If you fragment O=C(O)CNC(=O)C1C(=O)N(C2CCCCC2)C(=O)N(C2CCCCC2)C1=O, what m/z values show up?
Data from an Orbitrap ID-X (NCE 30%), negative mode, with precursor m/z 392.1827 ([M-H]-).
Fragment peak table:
- dominant, >30%: 291.1703 [C16H23N2O3-]
- intermediate, 5-30%: 100.0035 [C3H2NO3-]
- minor, <5%: 348.1915 [C18H26N3O4-]
